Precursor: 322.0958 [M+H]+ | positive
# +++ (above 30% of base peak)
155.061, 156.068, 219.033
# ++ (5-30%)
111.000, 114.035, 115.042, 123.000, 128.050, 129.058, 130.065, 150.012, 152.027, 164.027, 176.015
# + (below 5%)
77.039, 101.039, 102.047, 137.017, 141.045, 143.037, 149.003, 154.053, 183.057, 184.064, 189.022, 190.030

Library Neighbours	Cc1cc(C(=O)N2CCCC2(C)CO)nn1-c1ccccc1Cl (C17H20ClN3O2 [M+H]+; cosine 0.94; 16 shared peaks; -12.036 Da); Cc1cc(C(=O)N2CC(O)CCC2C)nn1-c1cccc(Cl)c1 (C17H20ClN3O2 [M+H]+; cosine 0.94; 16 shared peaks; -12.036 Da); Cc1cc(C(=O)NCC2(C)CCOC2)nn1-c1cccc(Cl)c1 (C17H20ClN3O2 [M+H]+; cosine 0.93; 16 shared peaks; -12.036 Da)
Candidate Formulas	C15H16ClN3O3 (+1.6 ppm), C14H21Cl2NO3 (-4.1 ppm), C7H21FN5O2PS2 (+8.4 ppm); 68 CHNOPSFCl formulas within 10 ppm
Formula	C15H16ClN3O3
Groups	carboxylic acid; amide; benzene ring; pyrazole; aryl chloride
Smiles	CCC(NC(=O)c1cc(C)n(-c2ccccc2Cl)n1)C(=O)O
Instrument	Bruker timsTOF Pro 2
Collision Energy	60 eV
Ccs	175.8
